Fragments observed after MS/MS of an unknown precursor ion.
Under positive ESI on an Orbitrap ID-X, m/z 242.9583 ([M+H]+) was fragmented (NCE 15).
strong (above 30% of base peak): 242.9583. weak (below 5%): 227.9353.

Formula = C8H7BrN2S
Groups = thioether; benzene ring; imidazole; aryl bromide
Smiles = c1(Br)ccc2nc(SC)[nH]c2c1
